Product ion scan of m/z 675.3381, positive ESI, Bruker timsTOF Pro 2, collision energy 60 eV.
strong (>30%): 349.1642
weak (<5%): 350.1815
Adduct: [2M+Na]+
Formula: C18H22N4O2
Fragments: 349.1642 C18H22N4NaO2+
